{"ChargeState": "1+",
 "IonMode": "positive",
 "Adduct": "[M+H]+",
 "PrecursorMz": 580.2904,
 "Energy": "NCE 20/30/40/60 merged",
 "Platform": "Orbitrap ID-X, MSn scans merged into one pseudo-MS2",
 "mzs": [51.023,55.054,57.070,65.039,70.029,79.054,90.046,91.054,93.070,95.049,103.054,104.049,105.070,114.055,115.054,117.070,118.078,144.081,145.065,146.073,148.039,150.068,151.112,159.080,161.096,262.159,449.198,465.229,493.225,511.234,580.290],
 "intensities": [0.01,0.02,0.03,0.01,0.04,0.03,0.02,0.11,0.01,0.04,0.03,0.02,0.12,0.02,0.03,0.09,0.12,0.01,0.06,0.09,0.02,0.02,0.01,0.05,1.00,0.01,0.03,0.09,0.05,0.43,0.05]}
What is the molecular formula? C34H37N5O4
Q: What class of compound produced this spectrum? Anilides
Structure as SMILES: c1cc(Nc2nc(-c3cccc(NC(=O)c4ccc(C(C)(C)C)cc4)c3C)cn(C)c2=O)ccc1C(=O)N1CCOCC1
